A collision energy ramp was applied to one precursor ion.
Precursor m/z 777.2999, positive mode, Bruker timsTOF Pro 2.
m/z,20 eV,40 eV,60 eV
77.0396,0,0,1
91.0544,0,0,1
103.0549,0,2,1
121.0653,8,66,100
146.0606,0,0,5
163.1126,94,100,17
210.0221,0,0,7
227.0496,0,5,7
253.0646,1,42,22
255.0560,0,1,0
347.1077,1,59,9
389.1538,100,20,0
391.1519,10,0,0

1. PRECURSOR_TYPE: [2M+H]+
2. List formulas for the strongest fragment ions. 163.1126 C11H15O+, 121.0653 C8H9O+
3. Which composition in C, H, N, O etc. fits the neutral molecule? C20H24N2O4S
4. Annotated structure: C1CNC(=O)c2cc(S(=O)(=O)NC(C)c3ccc(OC(C)C)cc3)ccc21
